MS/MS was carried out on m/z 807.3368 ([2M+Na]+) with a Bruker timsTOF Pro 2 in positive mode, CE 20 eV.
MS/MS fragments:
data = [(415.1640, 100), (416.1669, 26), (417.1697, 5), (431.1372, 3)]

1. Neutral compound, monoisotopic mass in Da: 392.1736
2. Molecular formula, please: C23H24N2O4
